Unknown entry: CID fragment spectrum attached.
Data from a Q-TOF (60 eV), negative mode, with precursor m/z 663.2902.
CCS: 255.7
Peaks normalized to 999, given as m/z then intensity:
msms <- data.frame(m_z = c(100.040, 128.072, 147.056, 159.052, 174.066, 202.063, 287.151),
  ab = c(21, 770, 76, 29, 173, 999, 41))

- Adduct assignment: [2M-H]-
- what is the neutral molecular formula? C16H20N4O4
- Annotation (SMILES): Cc1nc2cc(=O)[nH]n2c(C)c1CC(=O)N(CC(=O)O)C1CCC1
- Name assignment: 2-(N-cyclobutyl-2-{5,7-dimethyl-2-oxo-1H,2H-pyrazolo[1,5-a]pyrimidin-6-yl}acetamido)acetic acid
